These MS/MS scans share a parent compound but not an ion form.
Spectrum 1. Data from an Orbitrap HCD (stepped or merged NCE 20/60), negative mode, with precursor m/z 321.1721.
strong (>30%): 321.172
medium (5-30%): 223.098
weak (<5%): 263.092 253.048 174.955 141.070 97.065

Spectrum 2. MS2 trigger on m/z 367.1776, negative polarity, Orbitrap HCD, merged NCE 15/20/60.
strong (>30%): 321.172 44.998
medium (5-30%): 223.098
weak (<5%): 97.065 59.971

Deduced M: 322.1794 from 321.1721 as [M-H]-, 322.1794 from 367.1776 as [M+HCOO]-.
FORMULA	C19H22N4O
FRAGMENTS	from the [M+HCOO]- precursor, 321.172 C19H21N4O-; 223.098 C13H11N4-
SMILES	Cc1c(-c2cccc(NC(=O)CC(C)(C)C)c2)nc2ncccn12
